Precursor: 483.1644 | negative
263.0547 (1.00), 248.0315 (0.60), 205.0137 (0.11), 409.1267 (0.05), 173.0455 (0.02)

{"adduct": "[M+HCOO]-", "formula": "C25H26O7", "fragments": "409.1267 C23H21O7-, 263.0547 C13H11O6-, 248.0315 C12H8O6-", "class": "Fatty acid esters", "np_class": "Shikimates and Phenylpropanoids > Lignans", "smiles": "COC(=O)C1(Cc2ccc(O)c(CC=C(C)C)c2)OC(=O)C(OC)=C1c1ccc(O)cc1", "name": "2-O-methylbutyrolactone I", "main_genus": "Aspergillus", "instrument": "Orbitrap ID-X", "collision_energy": "30% (normalized)"}
